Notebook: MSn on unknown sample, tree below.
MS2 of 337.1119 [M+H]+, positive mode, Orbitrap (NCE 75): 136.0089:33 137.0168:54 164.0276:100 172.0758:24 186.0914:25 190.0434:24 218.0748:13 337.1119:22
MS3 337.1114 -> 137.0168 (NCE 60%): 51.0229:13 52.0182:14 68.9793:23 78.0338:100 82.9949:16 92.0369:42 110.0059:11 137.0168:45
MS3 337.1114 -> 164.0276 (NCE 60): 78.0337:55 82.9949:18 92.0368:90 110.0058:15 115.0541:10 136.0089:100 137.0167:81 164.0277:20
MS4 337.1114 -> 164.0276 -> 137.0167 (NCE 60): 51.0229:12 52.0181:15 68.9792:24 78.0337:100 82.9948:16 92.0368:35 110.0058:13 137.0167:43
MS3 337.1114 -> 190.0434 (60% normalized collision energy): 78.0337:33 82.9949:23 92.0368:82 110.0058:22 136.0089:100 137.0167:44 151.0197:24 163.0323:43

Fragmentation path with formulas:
C18H17N4OS+ -(C12H12N2O)-> C6H5N2S+
C18H17N4OS+ -(C11H11NO)-> C7H6N3S+ -(CHN)-> C6H5N2S+
C18H17N4OS+ -(C9H9NO)-> C9H8N3S+
formula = C18H16N4OS
smiles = c1ccc2oc(C3CCCN(c4nc5cnccc5s4)C3)nc2c1
